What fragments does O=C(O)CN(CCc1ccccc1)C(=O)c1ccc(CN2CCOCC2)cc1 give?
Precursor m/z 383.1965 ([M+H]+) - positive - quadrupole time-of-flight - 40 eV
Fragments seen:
mz,intensity,formula
181.102,100,
118.042,62,C8H6O+
192.066,42,C10H10NO3+
91.055,37,C7H7+
204.102,23,C12H14NO2+
164.071,21,C9H10NO2+
209.097,21,C15H13O+
120.081,19,C8H10N+
148.076,17,C9H10NO+
146.060,15,C9H8NO+
174.056,11,C10H8NO2+
105.070,11,C8H9+
177.079,11,C10H11NO2+
105.034,10,C7H5O+
166.078,10,
90.047,9,C7H6+
Collision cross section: 195.2
